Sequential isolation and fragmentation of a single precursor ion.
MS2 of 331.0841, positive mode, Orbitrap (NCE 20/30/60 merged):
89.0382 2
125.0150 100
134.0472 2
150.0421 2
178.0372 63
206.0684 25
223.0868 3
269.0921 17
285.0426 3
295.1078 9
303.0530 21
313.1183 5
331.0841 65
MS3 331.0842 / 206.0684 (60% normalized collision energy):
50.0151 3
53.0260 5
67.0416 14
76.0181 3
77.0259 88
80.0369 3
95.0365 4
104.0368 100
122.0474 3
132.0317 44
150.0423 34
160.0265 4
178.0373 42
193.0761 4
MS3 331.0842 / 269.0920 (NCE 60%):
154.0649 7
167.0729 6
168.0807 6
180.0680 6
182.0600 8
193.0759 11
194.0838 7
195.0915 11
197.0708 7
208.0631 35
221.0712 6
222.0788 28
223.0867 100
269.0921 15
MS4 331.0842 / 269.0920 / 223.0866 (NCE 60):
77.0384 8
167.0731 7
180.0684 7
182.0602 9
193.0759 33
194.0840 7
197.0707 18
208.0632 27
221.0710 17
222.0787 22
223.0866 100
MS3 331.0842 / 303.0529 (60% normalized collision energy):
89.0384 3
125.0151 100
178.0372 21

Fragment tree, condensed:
C17H16ClN2O3+, minus C7H6Cl gives C10H10N2O3+
C17H16ClN2O3+, minus C2H3Cl gives C15H13N2O3+, minus CH2O2 gives C14H11N2O+
C17H16ClN2O3+, minus C2H4 gives C15H12ClN2O3+
Adduct: [M+H]+
So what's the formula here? C17H15ClN2O3
Report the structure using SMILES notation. CCOC(=O)c1cn2cccc(OCc3ccc(Cl)cc3)c2n1
